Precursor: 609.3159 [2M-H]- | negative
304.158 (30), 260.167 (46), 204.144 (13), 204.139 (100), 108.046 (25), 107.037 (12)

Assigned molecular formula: C17H23NO4
Which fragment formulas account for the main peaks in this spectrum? 304.158 C17H22NO4-, 260.167 C16H22NO2-, 204.139 C13H18NO-
Rings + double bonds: 7
Output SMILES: CC(C(=O)O)C(=O)Nc1ccccc1OCC1CCCCC1
Instrument: Bruker timsTOF Pro 2
Collision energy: stepped 20/40/60 eV
Collision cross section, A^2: 235.6
